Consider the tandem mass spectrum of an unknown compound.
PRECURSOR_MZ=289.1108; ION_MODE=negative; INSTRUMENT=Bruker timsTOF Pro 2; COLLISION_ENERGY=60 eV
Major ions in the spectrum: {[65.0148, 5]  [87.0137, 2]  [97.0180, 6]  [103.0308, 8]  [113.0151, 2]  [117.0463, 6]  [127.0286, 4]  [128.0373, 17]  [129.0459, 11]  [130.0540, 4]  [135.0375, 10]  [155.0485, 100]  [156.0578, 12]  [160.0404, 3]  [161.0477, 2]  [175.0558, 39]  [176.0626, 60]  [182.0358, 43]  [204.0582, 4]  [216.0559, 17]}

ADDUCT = [M-H]-
NEUTRAL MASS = 290.1179
FORMULA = C14H15FN4O2
SMILES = CC(=O)N(C)CC(=O)Nc1ccc(-n2cccn2)c(F)c1
